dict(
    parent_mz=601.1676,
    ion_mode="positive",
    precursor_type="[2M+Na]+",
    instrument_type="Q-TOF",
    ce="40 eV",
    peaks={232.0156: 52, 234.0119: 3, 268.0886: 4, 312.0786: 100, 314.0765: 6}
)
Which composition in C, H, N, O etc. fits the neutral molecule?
C14H15N3O2S
Precursor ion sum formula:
C28H30N6NaO4S2+
Which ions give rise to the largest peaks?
268.0886 C13H15N3NaS+
Please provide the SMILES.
Cn1cc(-c2nc(C(=O)OC3(C4CC4)CC3)cs2)cn1
